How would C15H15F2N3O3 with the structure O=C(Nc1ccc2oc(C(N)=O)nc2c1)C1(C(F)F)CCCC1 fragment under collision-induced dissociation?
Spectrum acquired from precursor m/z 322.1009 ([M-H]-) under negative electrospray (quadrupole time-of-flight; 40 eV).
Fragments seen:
279.096(10) [C14H13F2N2O2-]; 259.089(6) [C14H12FN2O2-]; 211.088(100) [C13H11N2O-]; 159.019(5) [C8H3N2O2-]; 157.054(3);
143.026(38) [C8H3N2O-]; 117.023(4)
CCS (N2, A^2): 174.9
